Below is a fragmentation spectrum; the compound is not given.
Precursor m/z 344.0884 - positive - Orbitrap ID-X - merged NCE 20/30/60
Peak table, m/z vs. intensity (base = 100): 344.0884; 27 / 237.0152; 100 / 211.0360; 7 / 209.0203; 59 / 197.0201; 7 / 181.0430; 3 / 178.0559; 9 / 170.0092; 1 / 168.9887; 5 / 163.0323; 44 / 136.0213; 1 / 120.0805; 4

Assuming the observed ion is [M+H]+, M is 344.0884 - 1.0073 = 343.0811 Da.
We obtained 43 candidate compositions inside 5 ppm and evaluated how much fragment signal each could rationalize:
C17H17N3OS2 -0.5 ppm, 100%
C16H19ClFNO2S +0.6 ppm, 97%
C10H14F4N5O2P -2.9 ppm, 98%
C14H18FN3O2S2 -3.9 ppm, 100%
Tied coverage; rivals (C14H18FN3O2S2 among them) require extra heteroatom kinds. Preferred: C17H17N3OS2, -0.5 ppm, RDBE 11.
So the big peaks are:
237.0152 C10H9N2OS2+, loss of C7H9N
211.0360 C9H11N2S2+, loss of C8H7NO
209.0203 C9H9N2S2+, loss of C8H9NO
197.0201 C8H9N2S2+, loss of C9H9NO
163.0323 C8H7N2S+, loss of C9H11NOS
Structural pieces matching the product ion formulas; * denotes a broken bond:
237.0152 *C(=O)CSc1ncnc2sc(C)c(C)c12
211.0360 *CSc1ncnc2sc(C)c(C)c12
209.0203 *CSc1ncnc2sc(C)c(C)c12
197.0201 *Sc1ncnc2sc(C)c(C)c12
Formula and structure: C17H17N3OS2; Cc1ccccc1NC(=O)CSc1ncnc2sc(C)c(C)c12
